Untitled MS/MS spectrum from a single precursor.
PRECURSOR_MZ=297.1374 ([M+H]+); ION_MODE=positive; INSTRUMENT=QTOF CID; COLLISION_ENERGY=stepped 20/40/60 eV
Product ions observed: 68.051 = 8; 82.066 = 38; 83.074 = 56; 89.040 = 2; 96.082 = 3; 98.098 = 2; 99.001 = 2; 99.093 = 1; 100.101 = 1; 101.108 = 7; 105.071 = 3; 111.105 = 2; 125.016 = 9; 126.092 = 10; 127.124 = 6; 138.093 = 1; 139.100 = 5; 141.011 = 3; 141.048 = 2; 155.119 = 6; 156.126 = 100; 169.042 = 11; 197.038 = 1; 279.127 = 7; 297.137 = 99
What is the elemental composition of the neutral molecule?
C15H21ClN2O2
2D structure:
Cc1cc(Cl)ccc1OC(C)C(=O)N1CCC(CN)C1
State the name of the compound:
1-[3-(aminomethyl)pyrrolidin-1-yl]-2-(4-chloro-2-methylphenoxy)propan-1-one
